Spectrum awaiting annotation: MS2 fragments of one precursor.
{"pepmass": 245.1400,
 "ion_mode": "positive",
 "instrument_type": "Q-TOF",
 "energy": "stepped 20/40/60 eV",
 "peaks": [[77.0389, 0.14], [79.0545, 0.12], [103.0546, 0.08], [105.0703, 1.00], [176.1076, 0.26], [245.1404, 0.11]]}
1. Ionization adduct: [M+H]+
2. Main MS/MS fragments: 176.1076 C11H14NO+; 105.0703 C8H9+; 77.0389 C6H5+
3. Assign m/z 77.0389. C6H5+
4. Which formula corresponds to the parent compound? C13H16N4O
5. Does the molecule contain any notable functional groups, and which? amide; benzene ring
6. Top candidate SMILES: Cc1ccc(CNC(=O)CCn2cncn2)cc1
